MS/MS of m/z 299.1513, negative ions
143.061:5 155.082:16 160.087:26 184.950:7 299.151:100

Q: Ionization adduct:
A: [M-H]-
Q: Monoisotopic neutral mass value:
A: 300.1586
Q: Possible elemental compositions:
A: C16H20N4O2 (-0.2 ppm), C13H24ClF3N2 (+1.9 ppm), C10H26Cl2N6 (-3.4 ppm), C15H24O6 (+4.3 ppm); 14 CHNOPSFCl formulas within 5 ppm
Q: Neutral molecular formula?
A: C16H20N4O2
Q: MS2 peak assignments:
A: 160.087 C9H10N3-; 155.082 C7H11N2O2-; 143.061 C9H7N2-
Q: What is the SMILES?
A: CC(NC(=O)C1CCN(C)C(=O)C1)c1nc2ccccc2[nH]1
Q: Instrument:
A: Orbitrap ID-X
Q: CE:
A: NCE 20
